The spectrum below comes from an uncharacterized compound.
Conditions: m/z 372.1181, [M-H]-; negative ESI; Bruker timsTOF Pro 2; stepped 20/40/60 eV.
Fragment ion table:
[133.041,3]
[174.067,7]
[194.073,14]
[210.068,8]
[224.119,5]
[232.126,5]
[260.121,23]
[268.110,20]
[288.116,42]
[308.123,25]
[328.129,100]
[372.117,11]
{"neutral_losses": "CO2 (carbon dioxide) to 328.129", "formula": "C16H18F3N3O4", "smiles": "CCc1oc(C(=O)NC(c2c(C)nn(C)c2C)C(F)(F)F)cc1C(=O)O"}
